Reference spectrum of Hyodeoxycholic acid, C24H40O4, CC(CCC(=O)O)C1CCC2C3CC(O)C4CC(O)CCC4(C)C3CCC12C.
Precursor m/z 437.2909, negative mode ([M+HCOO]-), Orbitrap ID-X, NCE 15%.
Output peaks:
strong (>30%): 391.284 [C24H39O4-]
medium (5-30%): 44.998 [CHO2-]
weak (<5%): 437.289
